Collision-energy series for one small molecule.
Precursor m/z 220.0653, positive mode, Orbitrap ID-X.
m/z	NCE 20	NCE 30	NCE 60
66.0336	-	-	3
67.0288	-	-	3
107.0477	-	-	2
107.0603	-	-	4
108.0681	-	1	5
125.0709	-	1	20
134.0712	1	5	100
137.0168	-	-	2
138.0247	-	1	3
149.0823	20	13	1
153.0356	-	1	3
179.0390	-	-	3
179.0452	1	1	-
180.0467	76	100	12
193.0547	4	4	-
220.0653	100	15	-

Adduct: [M+H]+
Fragments: 180.0467 C7H8N4S+; 149.0823 C7H9N4+
Formula: C9H9N5S
Smiles: Cc1cc(C)n2nc(SCC#N)nc2n1
